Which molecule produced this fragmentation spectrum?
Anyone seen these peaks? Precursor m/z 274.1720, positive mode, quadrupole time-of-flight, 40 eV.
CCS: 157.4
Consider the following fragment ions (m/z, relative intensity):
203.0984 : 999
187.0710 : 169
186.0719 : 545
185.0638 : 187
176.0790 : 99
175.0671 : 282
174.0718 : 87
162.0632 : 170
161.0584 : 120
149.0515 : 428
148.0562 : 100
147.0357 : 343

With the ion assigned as [M+H]+, the free molecule has mass 274.1720 - 1.0073 = 273.1647.
Candidate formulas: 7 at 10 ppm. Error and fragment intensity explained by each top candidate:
C16H20FN3 +2.2 ppm, 84%
C6H18F3N9 +3.7 ppm, 60%
C8H19N9O2 -5.3 ppm, 0%
C16H20FN3 is favoured by the fragmentation data (+2.2 ppm; RDBE 8).
Diagnostic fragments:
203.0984 C12H12FN2+, loss of pyrrolidine (C4H9N)
186.0719 C12H9FN+, loss of C4H12N2
175.0671 C10H8FN2+, loss of C6H13N
149.0515 C8H6FN2+, loss of C8H15N
147.0357 C8H4FN2+, loss of C8H17N
The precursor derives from 5-fluoro-2-[4-(pyrrolidin-1-yl)piperidin-1-yl]benzonitrile (C16H20FN3), SMILES N#Cc1cc(F)ccc1N1CCC(N2CCCC2)CC1.
